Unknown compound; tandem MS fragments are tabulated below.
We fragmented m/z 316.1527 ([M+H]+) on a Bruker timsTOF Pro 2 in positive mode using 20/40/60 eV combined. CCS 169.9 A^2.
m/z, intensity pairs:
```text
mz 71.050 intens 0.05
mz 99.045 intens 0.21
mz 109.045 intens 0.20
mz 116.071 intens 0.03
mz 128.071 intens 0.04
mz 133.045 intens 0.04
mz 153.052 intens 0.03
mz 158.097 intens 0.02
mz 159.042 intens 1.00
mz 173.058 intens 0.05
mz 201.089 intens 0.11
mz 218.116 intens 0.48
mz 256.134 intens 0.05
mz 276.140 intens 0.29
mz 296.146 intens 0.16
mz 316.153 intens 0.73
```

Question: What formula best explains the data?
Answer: C16H20F3NO2
Question: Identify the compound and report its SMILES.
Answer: CC(C)(CNC(=O)C1CCOC1)c1ccc(C(F)(F)F)cc1
